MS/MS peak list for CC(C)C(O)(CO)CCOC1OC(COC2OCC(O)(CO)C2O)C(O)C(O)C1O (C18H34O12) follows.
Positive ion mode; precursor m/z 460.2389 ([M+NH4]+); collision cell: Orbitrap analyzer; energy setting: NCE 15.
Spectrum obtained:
(113.0960,100),
(131.1067,34),
(149.1173,24),
(311.1707,21),
(281.1601,7),
(245.1387,6),
(133.0495,4),
(115.0390,4),
(295.1031,3),
(275.1494,3)
